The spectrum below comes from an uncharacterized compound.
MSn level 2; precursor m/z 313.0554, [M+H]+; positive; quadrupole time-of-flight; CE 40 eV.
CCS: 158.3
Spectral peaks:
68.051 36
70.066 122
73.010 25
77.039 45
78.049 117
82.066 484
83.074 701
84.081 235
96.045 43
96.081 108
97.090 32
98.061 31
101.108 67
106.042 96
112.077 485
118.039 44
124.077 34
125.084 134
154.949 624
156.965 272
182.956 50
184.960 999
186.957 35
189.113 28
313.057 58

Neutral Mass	312.0473
Precursor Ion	C13H18BrN2O2+
Fragments	184.960 C7H6BrO+, 154.949 C6H4Br+, 83.074 C5H9N+
Formula	C13H17BrN2O2
Rdbe	6
Smiles	NCC1CCN(C(=O)COc2cccc(Br)c2)C1
